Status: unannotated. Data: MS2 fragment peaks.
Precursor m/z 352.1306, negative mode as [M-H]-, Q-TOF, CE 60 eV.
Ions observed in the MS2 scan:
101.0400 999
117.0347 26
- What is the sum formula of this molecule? C19H19N3O4
- Detected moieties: amide, benzene ring, pyrazole
- What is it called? N-[(2S,3S)-2-(1-ethyl-1H-pyrazol-5-yl)oxolan-3-yl]-1-oxo-1H-isochromene-4-carboxamide
- Predicted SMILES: C1(c2ccnn2CC)OCCC1NC(=O)c1coc(=O)c2ccccc12
